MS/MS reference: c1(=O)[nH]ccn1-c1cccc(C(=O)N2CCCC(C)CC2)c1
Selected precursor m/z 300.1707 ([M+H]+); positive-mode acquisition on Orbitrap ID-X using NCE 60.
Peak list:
high (> 30 %): 116.0495 [C8H6N+]; 159.0553 [C9H7N2O+]; 177.0660; 187.0504 [C10H7N2O2+]
mid (5–30 %): 55.0543 [C4H7+]; 104.0495 [C7H6N+]; 131.0604 [C8H7N2+]; 132.0444 [C8H6NO+]
low (≤ 5 %): 69.0698 [C5H9+]; 84.0808 [C5H10N+]; 89.0385 [C7H5+]; 117.0574 [C8H7N+]; 134.0602 [C8H8NO+]
